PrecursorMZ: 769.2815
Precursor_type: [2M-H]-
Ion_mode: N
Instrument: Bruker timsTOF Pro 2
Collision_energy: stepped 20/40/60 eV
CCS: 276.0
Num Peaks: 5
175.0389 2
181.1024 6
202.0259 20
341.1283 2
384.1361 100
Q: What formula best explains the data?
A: C23H19N3O3
Q: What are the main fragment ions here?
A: 384.1361 C23H18N3O3-, 202.0259 C9H4N3O3-, 181.1024 C14H13-
Q: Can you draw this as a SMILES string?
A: CC(C(=O)Nc1cccc(-c2noc(=O)[nH]2)c1)(c1ccccc1)c1ccccc1
